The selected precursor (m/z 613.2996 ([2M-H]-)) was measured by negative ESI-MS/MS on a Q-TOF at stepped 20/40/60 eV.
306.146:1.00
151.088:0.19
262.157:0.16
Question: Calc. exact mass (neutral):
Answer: 307.1532
Question: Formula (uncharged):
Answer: C15H21N3O4
Question: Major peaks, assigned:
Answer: 306.146 C15H20N3O4-; 262.157 C14H20N3O2-; 151.088 C8H11N2O-
Question: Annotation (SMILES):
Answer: CCCCn1nc(C(=O)N2CCC(C)(C(=O)O)C2)ccc1=O
